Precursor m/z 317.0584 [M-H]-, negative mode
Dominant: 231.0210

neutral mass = 318.0659
candidate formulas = C17H15ClO4 (-0.7 ppm), C10H15ClN6O2S (-2.8 ppm), C10H21Cl2N2O3P (-3.2 ppm); 41 CHNOPSFCl formulas within 5 ppm
formula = C17H15ClO4
fragments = 231.0210 C13H8ClO2-
rdbe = 10
smiles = CC(C)(Oc1ccc(C(=O)c2ccc(Cl)cc2)cc1)C(=O)O
name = Fenofibric acid
instrument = Orbitrap ID-X
collision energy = 20% (normalized)
